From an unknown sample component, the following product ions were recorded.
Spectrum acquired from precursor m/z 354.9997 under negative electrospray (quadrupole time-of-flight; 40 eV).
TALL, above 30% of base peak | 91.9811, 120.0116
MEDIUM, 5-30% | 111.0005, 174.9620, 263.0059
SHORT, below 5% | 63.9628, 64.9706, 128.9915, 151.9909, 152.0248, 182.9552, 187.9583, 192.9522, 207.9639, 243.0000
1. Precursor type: [M-H]-
2. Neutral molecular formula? C11H14ClFN2O4S2
3. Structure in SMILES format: O=S(=O)(NCCN1CCCS1(=O)=O)c1cccc(Cl)c1F
